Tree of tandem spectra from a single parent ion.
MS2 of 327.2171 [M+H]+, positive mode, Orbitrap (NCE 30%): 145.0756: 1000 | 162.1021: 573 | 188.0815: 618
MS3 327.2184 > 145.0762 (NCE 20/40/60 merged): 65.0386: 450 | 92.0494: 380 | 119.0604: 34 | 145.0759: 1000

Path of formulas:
C19H27N4O+ -(C10H18N2O)-> C9H9N2+
Question: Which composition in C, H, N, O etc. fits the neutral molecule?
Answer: C19H26N4O
Question: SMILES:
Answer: c1cccc2nc(C(C)NC(=O)NC3CCC4CCCC4C3)[nH]c12
